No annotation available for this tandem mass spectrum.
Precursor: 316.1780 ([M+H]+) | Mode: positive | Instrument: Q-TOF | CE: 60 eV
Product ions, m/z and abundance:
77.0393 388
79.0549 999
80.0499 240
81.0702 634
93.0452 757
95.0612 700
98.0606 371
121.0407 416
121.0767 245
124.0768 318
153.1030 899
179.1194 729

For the [M+H]+ case the neutral comes to 316.1780 - 1.0073 = 315.1707 Da.
Candidates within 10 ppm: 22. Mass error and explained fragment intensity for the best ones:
C13H22FN5O3 +0.2 ppm, 100%
C14H26N3O3P -1.4 ppm, 100%
C16H21N5O2 +3.8 ppm, 100%
C11H22ClN9 +6.5 ppm, 95%
C13H25N5O2S -6.9 ppm, 100%
Result: C16H21N5O2 (+3.8 ppm, RDBE 9). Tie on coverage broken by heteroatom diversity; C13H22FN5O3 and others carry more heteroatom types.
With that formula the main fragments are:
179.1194 C10H15N2O+, loss of C6H7N3O
153.1030 C8H13N2O+, loss of C8H9N3O
95.0612 C5H7N2+, loss of C11H15N3O2
93.0452 C5H5N2+, loss of C11H17N3O2
79.0549 C6H7+, loss of C10H15N5O2
Candidate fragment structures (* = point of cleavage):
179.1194 *CCCC(c1nnc(CC)o1)C(*)C
95.0612 *c1ccc(C)nn1
93.0452 *c1ccc(C)nn1
Solution: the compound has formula C16H21N5O2 and SMILES CCc1nnc(C2CCCN(C(=O)c3ccc(C)nn3)C2C)o1.
